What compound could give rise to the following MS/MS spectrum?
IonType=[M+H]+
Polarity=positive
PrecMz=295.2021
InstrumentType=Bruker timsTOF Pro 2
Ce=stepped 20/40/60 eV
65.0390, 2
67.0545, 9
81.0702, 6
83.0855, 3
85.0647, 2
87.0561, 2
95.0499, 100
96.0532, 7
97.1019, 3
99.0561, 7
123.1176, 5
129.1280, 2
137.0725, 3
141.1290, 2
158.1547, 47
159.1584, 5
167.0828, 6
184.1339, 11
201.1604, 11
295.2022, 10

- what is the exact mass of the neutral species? 294.1943
- The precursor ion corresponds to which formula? C16H27N2O3+
- Key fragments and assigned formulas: 201.1604 C10H21N2O2+, 158.1547 C9H20NO+, 95.0499 C6H7O+
- Annotate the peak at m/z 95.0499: C6H7O+
- The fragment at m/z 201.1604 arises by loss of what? C6H6O
- State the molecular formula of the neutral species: C16H26N2O3
- IHD? 5
- What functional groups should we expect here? urea, furan
- Predicted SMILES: CC(NC(=O)NCC1CCOC1C(C)(C)C)c1ccco1
